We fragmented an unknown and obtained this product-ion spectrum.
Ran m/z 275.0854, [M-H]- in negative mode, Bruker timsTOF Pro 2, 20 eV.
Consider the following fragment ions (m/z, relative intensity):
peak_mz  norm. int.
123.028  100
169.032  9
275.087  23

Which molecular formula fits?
C14H16N2O2S
Please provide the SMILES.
N(Cc1c(C)noc1C)C(=O)c1sccc1C1CC1
